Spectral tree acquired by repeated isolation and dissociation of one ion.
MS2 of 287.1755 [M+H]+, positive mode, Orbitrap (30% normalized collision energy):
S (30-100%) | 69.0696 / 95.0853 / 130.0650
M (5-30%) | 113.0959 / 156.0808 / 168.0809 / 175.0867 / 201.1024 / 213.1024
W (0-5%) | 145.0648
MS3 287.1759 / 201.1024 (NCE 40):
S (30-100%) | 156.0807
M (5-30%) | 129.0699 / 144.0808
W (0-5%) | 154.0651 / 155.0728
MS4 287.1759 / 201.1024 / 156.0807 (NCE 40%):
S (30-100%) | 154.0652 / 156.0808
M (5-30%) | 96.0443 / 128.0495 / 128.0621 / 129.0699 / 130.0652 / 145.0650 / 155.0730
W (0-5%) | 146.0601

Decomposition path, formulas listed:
C17H23N2O2+, minus C5H10O gives C12H13N2O+, minus CH3NO gives C11H10N+
- What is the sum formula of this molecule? C17H22N2O2
- In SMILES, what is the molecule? CC1(C)CC(NC(=O)Cn2ccc3ccccc32)CCO1
